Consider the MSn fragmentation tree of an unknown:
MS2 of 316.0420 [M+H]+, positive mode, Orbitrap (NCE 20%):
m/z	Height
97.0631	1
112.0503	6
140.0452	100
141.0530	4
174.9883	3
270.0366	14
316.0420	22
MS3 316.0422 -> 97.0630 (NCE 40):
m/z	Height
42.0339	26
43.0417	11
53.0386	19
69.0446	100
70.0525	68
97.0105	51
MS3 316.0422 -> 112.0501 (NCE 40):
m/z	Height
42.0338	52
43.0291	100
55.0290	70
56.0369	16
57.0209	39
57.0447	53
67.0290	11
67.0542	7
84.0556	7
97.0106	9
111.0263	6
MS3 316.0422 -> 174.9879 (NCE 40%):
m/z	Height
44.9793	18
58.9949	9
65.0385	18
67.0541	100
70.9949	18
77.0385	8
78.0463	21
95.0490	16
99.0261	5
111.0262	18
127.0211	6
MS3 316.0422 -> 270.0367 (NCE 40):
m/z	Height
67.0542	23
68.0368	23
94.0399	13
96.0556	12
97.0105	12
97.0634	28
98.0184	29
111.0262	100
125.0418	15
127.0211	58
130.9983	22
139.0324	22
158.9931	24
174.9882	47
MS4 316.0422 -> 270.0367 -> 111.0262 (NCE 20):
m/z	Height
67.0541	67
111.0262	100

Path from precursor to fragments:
C11H14N3O4S2+ -(C7H7O4S2)-> C4H7N3+
C11H14N3O4S2+ -(C7H8O3S2)-> C4H6N3O+
C11H14N3O4S2+ -(C5H7N3O2)-> C6H7O2S2+
C11H14N3O4S2+ -(CH2O2)-> C10H12N3O2S2+ -(C4H5N3O2S)-> C6H7S+
What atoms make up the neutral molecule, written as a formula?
C11H13N3O4S2
Resolved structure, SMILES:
Cc1cc(S(=O)(=O)Nc2cnn(CC(=O)O)c2)c(C)s1
